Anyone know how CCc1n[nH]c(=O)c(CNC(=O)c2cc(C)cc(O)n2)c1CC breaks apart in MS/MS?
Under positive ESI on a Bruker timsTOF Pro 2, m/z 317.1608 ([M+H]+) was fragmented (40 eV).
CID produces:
65.0389,27|67.0544,48|80.0499,82 = C5H6N+|
82.0653,119 = C5H8N+|92.0501,98 = C6H6N+|94.0656,128 = C6H8N+|
95.0496,53|95.0609,23 = C5H7N2+|108.0450,862 = C6H6NO+|
109.0766,205 = C6H9N2+|110.0602,76 = C6H8NO+|120.0817,21|
136.0400,282 = C7H6NO2+|137.0715,72 = C7H9N2O+|137.1080,880 = C8H13N2+|
149.0709,29 = C8H9N2O+|150.0793,23 = C8H10N2O+|153.0661,109 = C7H9N2O2+|
163.0874,55 = C9H11N2O+|165.1029,1000 = C9H13N2O+
Ion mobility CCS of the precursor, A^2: 177.4
